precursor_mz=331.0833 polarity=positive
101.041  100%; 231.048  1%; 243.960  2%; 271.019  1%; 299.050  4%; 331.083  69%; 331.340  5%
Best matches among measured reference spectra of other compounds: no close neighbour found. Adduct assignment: [M+H]+. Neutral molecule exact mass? 330.0762. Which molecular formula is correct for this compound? C13H13F3N4OS. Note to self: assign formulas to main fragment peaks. 101.041 C5H9S+. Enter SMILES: O=C(NC1CCCSC1)c1nc(C(F)(F)F)n2ccncc12. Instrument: Orbitrap ID-X. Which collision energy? NCE 20%.
